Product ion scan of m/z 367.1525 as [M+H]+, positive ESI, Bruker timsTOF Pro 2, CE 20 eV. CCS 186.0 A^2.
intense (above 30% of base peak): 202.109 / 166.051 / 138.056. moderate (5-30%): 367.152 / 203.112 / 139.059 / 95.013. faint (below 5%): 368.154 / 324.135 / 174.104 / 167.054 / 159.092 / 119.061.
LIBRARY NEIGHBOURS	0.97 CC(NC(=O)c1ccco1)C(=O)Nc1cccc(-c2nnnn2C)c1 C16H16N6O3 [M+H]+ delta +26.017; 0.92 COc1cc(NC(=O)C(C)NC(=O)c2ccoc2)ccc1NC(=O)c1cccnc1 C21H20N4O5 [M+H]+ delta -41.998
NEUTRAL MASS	366.1440
FORMULA	C18H18N6O3
FRAGMENTS	202.109 C10H12N5+; 166.051 C8H8NO3+; 138.056 C7H8NO2+
SMILES	c1ccc(-c2nnnn2C2CC2)cc1NC(=O)C(C)NC(=O)c1ccco1
NAME	N-[3-(1-cyclopropyl-1H-1,2,3,4-tetrazol-5-yl)phenyl]-2-[(furan-2-yl)formamido]propanamide
